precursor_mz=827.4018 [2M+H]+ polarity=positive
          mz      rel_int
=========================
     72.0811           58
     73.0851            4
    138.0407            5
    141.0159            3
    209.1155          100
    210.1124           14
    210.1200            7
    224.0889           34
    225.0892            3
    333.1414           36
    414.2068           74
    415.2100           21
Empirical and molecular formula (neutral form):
C20H24FN7O2
Precursor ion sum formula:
C40H49F2N14O4+
Which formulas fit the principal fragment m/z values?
138.0407 C4H4N5O+, 72.0811 C4H10N+
Suggested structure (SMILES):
CC(C)C(NC(=O)NC1CCC(c2ccc(F)cc2)C1)c1nc(-c2nnc[nH]2)no1
Instrument:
Bruker timsTOF Pro 2
CE:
20/40/60 eV combined
Collision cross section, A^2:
280.3
